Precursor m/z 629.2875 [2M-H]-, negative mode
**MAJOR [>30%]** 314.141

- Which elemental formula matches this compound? C18H21NO4
- Peak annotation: 314.141 C18H20NO4-
- Instrument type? Bruker timsTOF Pro 2
- Which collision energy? 20 eV
- Collision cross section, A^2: 255.5
